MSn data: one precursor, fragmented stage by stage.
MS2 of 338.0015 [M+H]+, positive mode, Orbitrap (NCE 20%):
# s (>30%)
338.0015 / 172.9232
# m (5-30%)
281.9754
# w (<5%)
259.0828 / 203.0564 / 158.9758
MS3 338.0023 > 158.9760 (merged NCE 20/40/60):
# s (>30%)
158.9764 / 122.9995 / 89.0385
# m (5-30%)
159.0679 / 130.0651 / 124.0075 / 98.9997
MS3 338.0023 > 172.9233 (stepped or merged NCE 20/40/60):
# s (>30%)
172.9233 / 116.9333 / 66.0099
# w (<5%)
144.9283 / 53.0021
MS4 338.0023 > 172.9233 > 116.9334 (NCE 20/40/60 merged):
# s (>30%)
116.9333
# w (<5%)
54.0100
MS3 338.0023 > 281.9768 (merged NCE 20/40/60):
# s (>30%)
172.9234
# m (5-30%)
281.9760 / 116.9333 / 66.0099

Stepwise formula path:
C14H13BrNO4+ -(C9H11NO2)-> C5H2BrO2+ -(C2O2)-> C3H2Br+
C14H13BrNO4+ -(C3H4O)-> C11H9BrNO3+
formula: C14H12BrNO4
smiles: CCC(=O)Nc1ccc(OC(=O)c2ccc(Br)o2)cc1
